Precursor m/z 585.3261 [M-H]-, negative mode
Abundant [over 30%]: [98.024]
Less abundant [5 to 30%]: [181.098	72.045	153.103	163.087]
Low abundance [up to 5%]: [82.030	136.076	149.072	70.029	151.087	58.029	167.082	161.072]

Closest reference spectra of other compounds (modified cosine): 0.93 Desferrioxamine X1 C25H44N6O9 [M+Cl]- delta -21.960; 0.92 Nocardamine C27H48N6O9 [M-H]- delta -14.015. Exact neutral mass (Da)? 586.3326. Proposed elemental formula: C26H46N6O9. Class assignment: Phenylpropanoids and polyketides / Macrolactams. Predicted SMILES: C1CCCCN(O)C(=O)CCC(=O)NCCCCCN(O)C(=O)CCC(=O)NCCCCN(O)C(=O)CCC(=O)N1. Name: desmethylenylnocardamine. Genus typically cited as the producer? Streptomyces. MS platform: Orbitrap ID-X. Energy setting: NCE 60%.
